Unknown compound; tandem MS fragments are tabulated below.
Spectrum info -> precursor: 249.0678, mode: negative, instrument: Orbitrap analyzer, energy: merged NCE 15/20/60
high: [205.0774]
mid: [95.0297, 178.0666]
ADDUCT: [M-H]-
NEUTRAL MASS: 250.0754
FORMULA: C12H11FN2O3
GROUPS: carboxylic acid, lactam, benzene ring, aryl fluoride
SMILES: O=C(O)C1=NN(Cc2ccc(F)cc2)C(=O)CC1
NAME: 1-[(4-fluorophenyl)methyl]-6-oxo-1,4,5,6-tetrahydropyridazine-3-carboxylic acid
